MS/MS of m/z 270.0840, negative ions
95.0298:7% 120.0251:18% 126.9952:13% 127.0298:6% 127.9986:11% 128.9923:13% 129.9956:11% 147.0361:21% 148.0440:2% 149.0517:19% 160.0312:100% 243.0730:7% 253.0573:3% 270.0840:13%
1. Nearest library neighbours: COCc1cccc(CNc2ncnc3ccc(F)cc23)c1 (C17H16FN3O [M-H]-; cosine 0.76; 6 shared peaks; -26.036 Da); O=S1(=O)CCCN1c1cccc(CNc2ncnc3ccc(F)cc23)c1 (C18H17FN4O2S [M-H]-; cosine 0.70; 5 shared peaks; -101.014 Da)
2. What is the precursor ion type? [M-H]-
3. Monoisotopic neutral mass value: 271.0921
4. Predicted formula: C15H11F2N3
5. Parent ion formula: C15H10F2N3-
6. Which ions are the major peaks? 253.0573 C15H7F2N2-, 160.0312 C8H3FN3-, 149.0517 C8H6FN2-, 147.0361 C8H4FN2-, 127.0298 C8H3N2-, 95.0298 C6H4F-
7. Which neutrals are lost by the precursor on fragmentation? H3N (ammonia) to 253.0573
8. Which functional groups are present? benzene ring; pyrimidine; aryl fluoride
9. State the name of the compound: Spautin-1
10. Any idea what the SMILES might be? Fc1ccc(CNc2ncnc3ccc(F)cc23)cc1
11. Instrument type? Orbitrap ID-X
12. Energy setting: 45% (normalized)
